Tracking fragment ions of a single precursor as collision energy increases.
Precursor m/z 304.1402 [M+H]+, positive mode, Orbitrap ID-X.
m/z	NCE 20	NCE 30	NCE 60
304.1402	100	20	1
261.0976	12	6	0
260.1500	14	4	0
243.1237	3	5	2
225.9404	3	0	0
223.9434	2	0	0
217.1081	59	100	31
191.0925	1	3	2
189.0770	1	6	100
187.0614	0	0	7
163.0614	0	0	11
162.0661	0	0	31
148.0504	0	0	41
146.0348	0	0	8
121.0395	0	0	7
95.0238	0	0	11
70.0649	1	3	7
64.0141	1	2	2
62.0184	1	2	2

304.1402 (C14H18N5O3+) rules the low-energy spectrum, and 189.0770 (C9H9N4O+) rules the high-energy one.
Fragments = 261.0976 C12H13N4O3+, 260.1500 C13H18N5O+, 217.1081 C11H13N4O+, 189.0770 C9H9N4O+, 162.0661 C8H8N3O+, 148.0504 C7H6N3O+
Formula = C14H17N5O3
Class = Piperazines
Smiles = CCn1cc(C(=O)O)c(=O)c2cnc(N3CCNCC3)nc21
Name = pipemidic acid
